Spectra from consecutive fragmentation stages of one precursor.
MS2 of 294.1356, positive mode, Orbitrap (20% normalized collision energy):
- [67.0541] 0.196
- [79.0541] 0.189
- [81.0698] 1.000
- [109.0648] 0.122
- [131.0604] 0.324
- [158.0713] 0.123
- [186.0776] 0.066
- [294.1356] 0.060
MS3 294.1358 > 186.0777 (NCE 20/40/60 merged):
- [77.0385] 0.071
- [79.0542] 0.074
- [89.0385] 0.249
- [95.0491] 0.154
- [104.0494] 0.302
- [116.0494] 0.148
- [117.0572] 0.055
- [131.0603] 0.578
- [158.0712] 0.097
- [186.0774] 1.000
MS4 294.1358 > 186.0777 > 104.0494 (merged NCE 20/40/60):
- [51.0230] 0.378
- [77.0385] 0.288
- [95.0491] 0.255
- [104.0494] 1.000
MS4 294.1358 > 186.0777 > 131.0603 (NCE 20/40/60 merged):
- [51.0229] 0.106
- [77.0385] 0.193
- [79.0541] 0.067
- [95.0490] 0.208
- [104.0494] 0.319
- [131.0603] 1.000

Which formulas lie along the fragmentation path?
C16H16N5O+ -(C7H8O)-> C9H8N5+ -(CHN3)-> C8H7N2+
adduct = [M+H]+
formula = C16H15N5O
smiles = c1ccc(-c2n[nH]nc2-c2noc(C3CC4(CC4)C3)n2)cc1
